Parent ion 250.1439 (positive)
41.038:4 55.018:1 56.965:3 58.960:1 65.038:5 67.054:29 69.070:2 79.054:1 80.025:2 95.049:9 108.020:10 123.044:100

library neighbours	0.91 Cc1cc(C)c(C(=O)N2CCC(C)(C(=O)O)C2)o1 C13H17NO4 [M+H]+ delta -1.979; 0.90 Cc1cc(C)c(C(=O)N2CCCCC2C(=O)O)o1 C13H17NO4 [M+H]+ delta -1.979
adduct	[M+H-H2O]+
candidate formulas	C14H21NO4 (+0.5 ppm), C9H22ClN5O2 (+3.7 ppm), C8H22N5O3P (+4.3 ppm), C15H17N5 (-4.5 ppm); 7 CHNOPSFCl formulas within 5 ppm
formula	C14H21NO4
precursor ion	C14H20NO3+
fragments	123.044 C7H7O2+, 108.020 C6H4O2+, 67.054 C5H7+
groups	amide, alcohol, furan
smiles	CCc1occc1C(=O)N(C)CC1(O)CCOCC1
instrument	Orbitrap ID-X
collision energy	NCE 60
